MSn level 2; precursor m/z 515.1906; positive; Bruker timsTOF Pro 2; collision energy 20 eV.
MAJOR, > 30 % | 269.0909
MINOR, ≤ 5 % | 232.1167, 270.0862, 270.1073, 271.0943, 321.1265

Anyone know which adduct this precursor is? [2M+Na]+. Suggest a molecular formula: C13H14N2O3.
